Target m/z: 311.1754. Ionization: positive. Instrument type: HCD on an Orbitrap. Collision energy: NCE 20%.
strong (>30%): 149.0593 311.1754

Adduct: [M+H]+
Formula: C19H22N2O2
Precursor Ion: C19H23N2O2+
Fragments: 149.0593 C9H9O2+
Smiles: C1CCCN1c1ccccc1NC(=O)c1ccc(OCC)cc1
Name: 4-ethoxy-N-(2-pyrrolidin-1-ylphenyl)benzamide
